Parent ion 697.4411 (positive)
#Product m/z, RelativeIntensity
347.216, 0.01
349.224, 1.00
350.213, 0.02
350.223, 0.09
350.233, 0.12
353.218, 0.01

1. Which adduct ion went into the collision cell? [2M+H]+
2. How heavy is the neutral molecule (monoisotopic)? 348.2161
3. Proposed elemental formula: C18H28N4O3
4. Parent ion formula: C36H57N8O6+
5. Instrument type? Bruker timsTOF Pro 2
6. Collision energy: 20 eV
7. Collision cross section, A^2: 271.5
